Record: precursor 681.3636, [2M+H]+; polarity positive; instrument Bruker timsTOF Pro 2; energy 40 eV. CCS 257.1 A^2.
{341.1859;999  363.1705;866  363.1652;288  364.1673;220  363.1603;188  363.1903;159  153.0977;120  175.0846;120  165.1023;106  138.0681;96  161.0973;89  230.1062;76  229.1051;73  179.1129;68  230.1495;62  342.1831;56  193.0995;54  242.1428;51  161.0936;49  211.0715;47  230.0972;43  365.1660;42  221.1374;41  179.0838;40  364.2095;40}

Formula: C20H24N2O3
Precursor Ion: C40H49N4O6+
Fragments: 341.1859 C20H25N2O3+, 175.0846 C10H11N2O+, 165.1023 C9H13N2O+, 161.0973 C11H13O+
Groups: amide; benzene ring; pyrrolidine
Smiles: Cc1cc(C2CCCN2C(=O)C(C)Oc2ccc3c(c2)CCC3)no1
